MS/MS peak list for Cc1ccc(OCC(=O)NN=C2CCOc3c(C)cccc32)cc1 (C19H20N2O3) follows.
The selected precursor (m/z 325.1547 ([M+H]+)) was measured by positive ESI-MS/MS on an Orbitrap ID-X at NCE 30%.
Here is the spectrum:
189.1022: 100 = C11H13N2O+; 160.0756: 53 = C10H10NO+; 217.0972: 51 = C12H13N2O2+; 175.0866: 32 = C10H11N2O+; 325.1546: 30 = C19H21N2O3+; 121.0647: 13 = C8H9O+; 190.0736: 12 = C10H10N2O2+; 218.1051: 10 = C12H14N2O2+
